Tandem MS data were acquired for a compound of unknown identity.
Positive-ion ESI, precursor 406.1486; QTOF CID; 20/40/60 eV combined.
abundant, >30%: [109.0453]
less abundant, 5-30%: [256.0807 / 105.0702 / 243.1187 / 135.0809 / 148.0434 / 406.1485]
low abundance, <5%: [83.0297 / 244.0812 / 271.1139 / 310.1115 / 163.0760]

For [M+H]+ the neutral molecule weighs 406.1486 - 1.0073 = 405.1413.
Formula: C21H24FNO4S, +0.8 ppm, RDBE 10 (one of 135 candidates at 10 ppm).
Given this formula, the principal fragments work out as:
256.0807 C12H15FNO2S+, loss of C9H10O2
244.0812 C11H15FNO2S+, loss of C10H10O2
148.0434 C5H10NO2S+, loss of C16H15FO2
135.0809 C9H11O+, loss of C12H14FNO3S
109.0453 C7H6F+, loss of C14H19NO4S; fluorobenzyl
105.0702 C8H9+, loss of C13H16FNO4S
Substructure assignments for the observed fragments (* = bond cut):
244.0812 *N(Cc1ccccc1F)C1CCS(=O)(=O)C1
148.0434 *CN(*)C1CCS(=O)(=O)C1
135.0809 *COc1cccc(C)c1C
109.0453 *Cc1ccccc1F
Everything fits 2-(2,3-dimethylphenoxy)-N-(1,1-dioxo-1lambda6-thiolan-3-yl)-N-[(2-fluorophenyl)methyl]acetamide, C21H24FNO4S, SMILES Cc1cccc(OCC(=O)N(Cc2ccccc2F)C2CCS(=O)(=O)C2)c1C.
